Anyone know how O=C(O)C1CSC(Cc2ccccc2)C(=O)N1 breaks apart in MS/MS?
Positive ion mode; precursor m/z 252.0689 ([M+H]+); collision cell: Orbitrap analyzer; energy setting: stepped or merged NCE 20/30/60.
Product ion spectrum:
m/z 135.026: 100 = C8H7S+ / m/z 224.074: 73 = C11H14NO2S+ /
m/z 91.054: 61 = C7H7+ / m/z 120.081: 34 = C8H10N+ /
m/z 252.069: 23 = C12H14NO3S+ / m/z 58.995: 18 = C2H3S+ /
m/z 103.054: 12 = C8H7+ / m/z 178.068: 9 = C10H12NS+
